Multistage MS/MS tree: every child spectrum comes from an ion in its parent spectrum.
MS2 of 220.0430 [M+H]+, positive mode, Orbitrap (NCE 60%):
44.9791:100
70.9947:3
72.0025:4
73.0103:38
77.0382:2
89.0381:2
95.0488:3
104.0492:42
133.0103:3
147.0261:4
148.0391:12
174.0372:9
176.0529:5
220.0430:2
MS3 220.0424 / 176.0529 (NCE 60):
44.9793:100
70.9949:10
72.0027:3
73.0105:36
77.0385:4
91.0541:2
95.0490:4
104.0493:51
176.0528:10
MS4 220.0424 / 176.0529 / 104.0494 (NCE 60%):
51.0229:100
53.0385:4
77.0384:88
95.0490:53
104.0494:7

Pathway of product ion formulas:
C11H10NO2S+, minus CO2 gives C10H10NS+
{"formula": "C11H9NO2S", "smiles": "Cc1csc(-c2ccc(C(=O)O)cc2)n1"}
